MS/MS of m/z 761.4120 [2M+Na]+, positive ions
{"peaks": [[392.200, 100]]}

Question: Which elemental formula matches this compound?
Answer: C23H28FNO2
Question: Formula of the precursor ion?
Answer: C46H56F2N2NaO4+
Question: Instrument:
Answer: Bruker timsTOF Pro 2
Question: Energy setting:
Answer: 40 eV
Question: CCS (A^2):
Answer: 265.0
